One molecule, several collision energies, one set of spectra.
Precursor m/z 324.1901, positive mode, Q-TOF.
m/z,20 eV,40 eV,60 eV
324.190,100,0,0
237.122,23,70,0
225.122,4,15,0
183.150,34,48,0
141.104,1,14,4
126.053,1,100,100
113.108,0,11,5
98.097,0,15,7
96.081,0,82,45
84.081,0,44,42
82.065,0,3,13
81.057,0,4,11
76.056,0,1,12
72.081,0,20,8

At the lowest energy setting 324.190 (C14H25F3N3O2+) is the base peak; at the highest, 126.053 (C4H7F3N+) is.
Ion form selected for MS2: [M+H]+
Propose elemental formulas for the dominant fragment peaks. 237.122 C10H16F3N2O+, 225.122 C9H16F3N2O+, 183.150 C10H19N2O+, 141.104 C7H13N2O+, 126.053 C4H7F3N+, 113.108 C6H13N2+, 98.097 C6H12N+, 96.081 C6H10N+
Formula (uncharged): C14H24F3N3O2
Q: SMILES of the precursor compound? CC(C)N1C(=O)CN(CC(=O)N(C)CC(F)(F)F)CC1(C)C
